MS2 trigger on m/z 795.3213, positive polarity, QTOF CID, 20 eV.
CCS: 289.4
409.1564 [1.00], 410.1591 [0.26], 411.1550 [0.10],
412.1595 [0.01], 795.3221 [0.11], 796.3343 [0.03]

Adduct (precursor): [2M+Na]+
Formula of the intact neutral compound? C21H26N2O3S
Calculated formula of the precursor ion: C42H52N4NaO6S2+
